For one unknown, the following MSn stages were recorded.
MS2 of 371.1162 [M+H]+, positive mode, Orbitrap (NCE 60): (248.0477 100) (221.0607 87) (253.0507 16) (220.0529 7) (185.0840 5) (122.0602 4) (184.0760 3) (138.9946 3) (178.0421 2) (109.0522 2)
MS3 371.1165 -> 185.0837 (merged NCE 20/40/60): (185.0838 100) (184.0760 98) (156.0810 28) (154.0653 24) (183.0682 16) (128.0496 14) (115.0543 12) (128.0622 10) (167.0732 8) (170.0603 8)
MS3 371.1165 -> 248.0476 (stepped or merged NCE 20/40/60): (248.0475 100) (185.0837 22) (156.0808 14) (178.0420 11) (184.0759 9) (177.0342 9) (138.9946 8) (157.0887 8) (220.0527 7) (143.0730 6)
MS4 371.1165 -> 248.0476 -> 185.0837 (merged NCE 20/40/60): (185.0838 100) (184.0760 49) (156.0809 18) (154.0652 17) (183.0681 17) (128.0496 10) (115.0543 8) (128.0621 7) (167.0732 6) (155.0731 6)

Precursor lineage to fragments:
C20H20ClN2O3+ -(C7H9NO)-> C13H11ClNO2+ -(CClO)-> C12H11NO+
What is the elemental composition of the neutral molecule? C20H19ClN2O3. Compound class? Benzenoids > Benzene and substituted derivatives > Anilides. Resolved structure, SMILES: c1(Cl)cc(C(=O)Nc2ccc(OC)cc2)ccc1NC1=C(C)C(=O)CC1.
